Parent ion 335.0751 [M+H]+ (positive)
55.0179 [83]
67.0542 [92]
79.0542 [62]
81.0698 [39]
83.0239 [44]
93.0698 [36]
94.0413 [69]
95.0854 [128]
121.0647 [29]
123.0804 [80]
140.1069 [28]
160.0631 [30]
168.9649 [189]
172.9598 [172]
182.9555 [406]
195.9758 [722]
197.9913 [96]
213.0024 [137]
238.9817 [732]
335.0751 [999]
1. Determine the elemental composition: C16H19BrN2O
2. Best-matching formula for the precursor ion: C16H20BrN2O+
3. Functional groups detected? amide, benzene ring, aryl bromide
4. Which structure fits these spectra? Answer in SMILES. c1cc(Br)ccc1C(C)=NNC(=O)C1C2CCCCC21
5. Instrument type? Orbitrap ID-X
6. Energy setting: NCE 20/30/60 merged
